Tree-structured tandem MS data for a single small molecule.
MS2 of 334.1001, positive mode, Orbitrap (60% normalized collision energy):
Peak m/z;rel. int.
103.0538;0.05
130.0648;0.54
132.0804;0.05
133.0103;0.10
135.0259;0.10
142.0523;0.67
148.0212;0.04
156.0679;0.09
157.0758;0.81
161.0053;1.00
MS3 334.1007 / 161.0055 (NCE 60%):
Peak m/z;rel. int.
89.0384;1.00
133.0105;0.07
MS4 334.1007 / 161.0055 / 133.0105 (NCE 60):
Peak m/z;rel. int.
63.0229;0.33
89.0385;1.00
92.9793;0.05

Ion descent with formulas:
C19H16N3OS+, minus C10H11N3 gives C9H5OS+, minus CO gives C8H5S+
ADDUCT: [M+H]+
FORMULA: C19H15N3OS
SMILES: Cc1[nH]c2ccccc2c1C=NNC(=O)c1csc2ccccc12
